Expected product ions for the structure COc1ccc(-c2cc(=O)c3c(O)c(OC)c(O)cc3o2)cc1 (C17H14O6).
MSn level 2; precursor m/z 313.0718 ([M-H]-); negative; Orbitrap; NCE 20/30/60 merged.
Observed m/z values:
65.0032(2); 117.0344(11); 135.0086(5); 163.0035(21); 164.9829(6); 183.0448(6);
211.0398(4); 227.0348(7); 255.0300(27); 283.0250(47); 298.0482(100); 313.0718(89)
